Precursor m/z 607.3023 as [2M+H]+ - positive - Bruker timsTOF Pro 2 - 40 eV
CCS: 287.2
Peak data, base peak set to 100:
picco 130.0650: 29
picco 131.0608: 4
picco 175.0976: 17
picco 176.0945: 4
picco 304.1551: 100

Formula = C18H17N5
Fragments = 304.1551 C18H18N5+, 175.0976 C9H11N4+, 130.0650 C9H8N+
Rdbe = 13
Groups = aniline nitrogen; benzene ring; indole
Smiles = C(Nc1cccc(-c2nncn2C)c1)c1cccc2cc[nH]c12
Name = N-[(1H-indol-7-yl)methyl]-3-(4-methyl-4H-1,2,4-triazol-3-yl)aniline
